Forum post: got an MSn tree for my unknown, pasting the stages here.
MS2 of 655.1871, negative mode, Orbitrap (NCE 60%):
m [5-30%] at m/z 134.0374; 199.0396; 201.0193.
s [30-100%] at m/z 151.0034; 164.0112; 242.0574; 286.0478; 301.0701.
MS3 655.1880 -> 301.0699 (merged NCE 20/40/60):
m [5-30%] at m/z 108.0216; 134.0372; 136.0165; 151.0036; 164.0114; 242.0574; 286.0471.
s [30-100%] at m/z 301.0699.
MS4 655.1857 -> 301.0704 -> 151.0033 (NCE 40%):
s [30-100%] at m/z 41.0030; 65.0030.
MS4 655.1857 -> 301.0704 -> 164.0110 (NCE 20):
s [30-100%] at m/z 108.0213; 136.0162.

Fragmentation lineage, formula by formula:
C29H35O17- -(C13H22O11)-> C16H13O6- -(C9H10O2)-> C7H3O4-
C29H35O17- -(C13H22O11)-> C16H13O6- -(C8H9O2)-> C8H4O4-
1. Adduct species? [M+HCOO]-
2. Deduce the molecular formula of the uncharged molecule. C28H34O15
3. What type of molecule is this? Flavonoid glycosides
4. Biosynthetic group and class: Shikimates and Phenylpropanoids / Flavonoids / Flavanones
5. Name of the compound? hesperidin
6. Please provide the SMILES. COc1ccc(C2CC(=O)c3c(O)cc(OC4OC(COC5OC(C)C(O)C(O)C5O)C(O)C(O)C4O)cc3O2)cc1O
7. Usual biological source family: Rutaceae
